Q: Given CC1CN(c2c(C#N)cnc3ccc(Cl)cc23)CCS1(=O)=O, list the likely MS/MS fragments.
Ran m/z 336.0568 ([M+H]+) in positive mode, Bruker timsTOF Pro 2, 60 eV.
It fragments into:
strong (>30%): 154.056 168.066 181.068 194.072 [C12H8N3+] 202.030 203.035 204.034 215.035 216.037 230.048 [C12H9ClN3+]
medium (5-30%): 167.061 [C11H7N2+] 228.033 [C12H7ClN3+]
Ion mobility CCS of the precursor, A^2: 178.2
